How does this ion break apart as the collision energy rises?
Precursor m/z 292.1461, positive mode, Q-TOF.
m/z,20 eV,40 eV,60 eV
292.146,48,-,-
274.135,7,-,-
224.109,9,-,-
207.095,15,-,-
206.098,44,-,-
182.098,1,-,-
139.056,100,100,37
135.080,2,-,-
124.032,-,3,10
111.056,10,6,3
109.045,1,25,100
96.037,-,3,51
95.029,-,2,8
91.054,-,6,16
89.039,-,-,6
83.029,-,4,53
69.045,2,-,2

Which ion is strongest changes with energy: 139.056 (C8H8FO+) at the low end, 109.045 (C7H6F+) at the high end.
Which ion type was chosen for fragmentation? [M+H]+. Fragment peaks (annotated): 206.098 C12H13FNO+, 139.056 C8H8FO+, 109.045 C7H6F+, 96.037 C6H5F+, 91.054 C7H7+, 83.029 C5H4F+. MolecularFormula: C15H18FN3O2. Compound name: (1R,2R,3S)-3-{[(2-fluoro-5-methoxyphenyl)methyl]amino}-2-(1H-pyrazol-1-yl)cyclobutan-1-ol. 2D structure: COc1ccc(F)c(CNC2CC(O)C2n2cccn2)c1.
